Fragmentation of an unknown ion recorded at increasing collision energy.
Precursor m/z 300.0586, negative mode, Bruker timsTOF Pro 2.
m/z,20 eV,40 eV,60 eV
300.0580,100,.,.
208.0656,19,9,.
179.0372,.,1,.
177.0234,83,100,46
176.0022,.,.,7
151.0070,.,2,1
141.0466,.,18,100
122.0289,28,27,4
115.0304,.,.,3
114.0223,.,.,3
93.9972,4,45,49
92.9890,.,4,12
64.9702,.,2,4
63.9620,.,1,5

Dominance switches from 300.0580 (C12H15ClN3O2S-) to 141.0466 (C9H5N2-) across the collision energy range.
{"adduct": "[M-H]-", "fragments": "208.0656 C10H11ClN3-, 177.0234 C9H6ClN2-, 141.0466 C9H5N2-, 122.0289 C3H8NO2S-, 93.9972 CH4NO2S-, 92.9890 CH3NO2S-", "formula": "C12H16ClN3O2S", "smiles": "CCS(=O)(=O)N(C)C(C)c1nc2cc(Cl)ccc2[nH]1"}
